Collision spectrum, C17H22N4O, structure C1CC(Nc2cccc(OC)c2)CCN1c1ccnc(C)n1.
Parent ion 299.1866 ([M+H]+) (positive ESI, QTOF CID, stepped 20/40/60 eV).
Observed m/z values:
strong (>30%): 122.0718 299.1874
medium (5-30%): 94.0531 95.0608 134.0721 135.0790 148.0855 176.1172
CCS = 182.7
